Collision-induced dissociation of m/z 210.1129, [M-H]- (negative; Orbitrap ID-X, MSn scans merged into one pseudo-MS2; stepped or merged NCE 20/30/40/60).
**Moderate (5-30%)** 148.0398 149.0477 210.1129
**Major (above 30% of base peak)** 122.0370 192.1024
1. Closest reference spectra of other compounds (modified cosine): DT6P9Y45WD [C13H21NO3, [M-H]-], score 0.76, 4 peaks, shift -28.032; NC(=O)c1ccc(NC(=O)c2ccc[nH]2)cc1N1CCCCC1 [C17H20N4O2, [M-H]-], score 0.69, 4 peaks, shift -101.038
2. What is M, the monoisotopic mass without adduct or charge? 211.1208
3. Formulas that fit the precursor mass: C6H18ClN5O (+0.9 ppm), C5H18N5O2P (+1.7 ppm), C9H19F2NS (-2.1 ppm), C11H17NO3 (-3.2 ppm)
4. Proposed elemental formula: C11H17NO3
5. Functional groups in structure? phenol, alcohol, secondary amine, benzene ring
6. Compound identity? Isoproterenol
7. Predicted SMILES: CC(C)NCC(O)c1ccc(O)c(O)c1
